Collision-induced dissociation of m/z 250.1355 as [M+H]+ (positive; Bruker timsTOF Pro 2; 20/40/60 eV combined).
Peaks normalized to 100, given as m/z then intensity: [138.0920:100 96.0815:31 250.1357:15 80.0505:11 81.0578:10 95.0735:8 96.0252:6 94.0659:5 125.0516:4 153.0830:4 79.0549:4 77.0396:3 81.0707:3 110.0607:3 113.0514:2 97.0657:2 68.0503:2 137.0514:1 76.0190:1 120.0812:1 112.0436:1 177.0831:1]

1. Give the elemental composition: C13H16FN3O
2. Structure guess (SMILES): Cc1noc(C)c1C(C)CNc1ccc(F)cn1
